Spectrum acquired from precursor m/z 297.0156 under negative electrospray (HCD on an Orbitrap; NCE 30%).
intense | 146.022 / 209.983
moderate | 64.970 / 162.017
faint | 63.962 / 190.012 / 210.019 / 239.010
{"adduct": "[M-H]-", "neutral_mass": "298.0235", "formula": "C9H9F3N2O4S", "fragments": "146.022 C6H3F3N-, 64.970 HO2S-", "groups": "carboxylic acid, sulfonamide, pyridine, trifluoromethyl", "smiles": "CN(CC(=O)O)S(=O)(=O)c1ccc(C(F)(F)F)nc1"}
